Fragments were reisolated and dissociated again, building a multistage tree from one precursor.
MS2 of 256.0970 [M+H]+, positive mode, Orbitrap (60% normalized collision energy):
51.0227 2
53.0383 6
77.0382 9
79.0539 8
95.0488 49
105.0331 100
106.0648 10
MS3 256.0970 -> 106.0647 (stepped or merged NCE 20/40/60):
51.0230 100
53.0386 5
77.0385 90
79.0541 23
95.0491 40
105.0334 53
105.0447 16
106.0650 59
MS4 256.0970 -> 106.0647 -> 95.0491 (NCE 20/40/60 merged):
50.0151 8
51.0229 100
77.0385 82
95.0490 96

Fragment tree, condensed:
C15H14NO3+ -(C8H6O3)-> C7H8N+
Give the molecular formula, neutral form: C15H13NO3. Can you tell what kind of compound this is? Benzene and substituted derivatives / Benzoic acids and derivatives. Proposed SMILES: O=C(NC(C(=O)O)c1ccccc1)c1ccccc1.
